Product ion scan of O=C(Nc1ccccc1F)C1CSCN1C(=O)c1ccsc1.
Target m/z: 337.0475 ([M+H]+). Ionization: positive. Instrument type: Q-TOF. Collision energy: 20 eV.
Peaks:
{"mzs": [110.990,198.005,225.999], "intensities": [100,93,67]}
